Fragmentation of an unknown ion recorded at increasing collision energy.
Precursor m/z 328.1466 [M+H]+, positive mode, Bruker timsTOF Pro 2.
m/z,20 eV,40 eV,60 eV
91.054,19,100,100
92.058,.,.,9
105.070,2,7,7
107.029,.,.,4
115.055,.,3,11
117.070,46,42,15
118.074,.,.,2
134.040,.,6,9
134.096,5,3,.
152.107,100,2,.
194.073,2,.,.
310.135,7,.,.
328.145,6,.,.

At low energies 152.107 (C9H14NO+) dominates the spectrum; 91.054 (C7H7+) does so at high energies.
Write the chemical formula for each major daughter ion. 152.107 C9H14NO+, 117.070 C9H9+, 115.055 C9H7+, 91.054 C7H7+
Chemical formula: C18H18FN3O2
Propose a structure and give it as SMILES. c1cccc(CC(CO)NC(=O)NCc2cc(C#N)ccc2F)c1
